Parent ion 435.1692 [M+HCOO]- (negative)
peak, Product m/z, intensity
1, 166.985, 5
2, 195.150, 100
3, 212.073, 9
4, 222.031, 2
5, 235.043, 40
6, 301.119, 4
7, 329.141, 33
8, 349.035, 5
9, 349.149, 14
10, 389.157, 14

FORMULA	C17H25F3N4OS
SMILES	CC1CCC(NC(=O)CN2CCN(c3ncc(C(F)(F)F)s3)CC2)CC1
INSTRUMENT	Bruker timsTOF Pro 2
COLLISION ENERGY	40 eV
CCS	207.4
